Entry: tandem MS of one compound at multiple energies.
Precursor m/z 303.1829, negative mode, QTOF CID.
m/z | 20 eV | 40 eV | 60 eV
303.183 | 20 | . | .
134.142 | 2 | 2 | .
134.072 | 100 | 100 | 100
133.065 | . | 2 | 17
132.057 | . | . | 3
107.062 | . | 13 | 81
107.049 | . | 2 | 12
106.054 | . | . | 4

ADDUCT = [M-H]-
FRAGMENTS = 134.072 C7H8N3-, 107.062 C6H7N2-, 107.049 C7H7O-
FORMULA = C16H24N4O2
SMILES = O1C(C)(C)CC(NC(=O)Nc2cnc(C3CC3)nc2)C1(C)C
